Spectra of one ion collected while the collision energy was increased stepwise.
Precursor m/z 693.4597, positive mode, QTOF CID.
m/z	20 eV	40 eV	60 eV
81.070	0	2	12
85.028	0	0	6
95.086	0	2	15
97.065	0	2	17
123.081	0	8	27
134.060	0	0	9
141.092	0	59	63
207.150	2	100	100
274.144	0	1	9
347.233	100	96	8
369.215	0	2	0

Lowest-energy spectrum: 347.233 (C20H31N2O3+) on top. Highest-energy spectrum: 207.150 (C12H19N2O+) on top.
{"adduct": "[2M+H]+", "formula": "C20H30N2O3", "smiles": "CCC(C)NC(=O)c1ccc(NC(=O)CCC2CCCCO2)c(C)c1"}
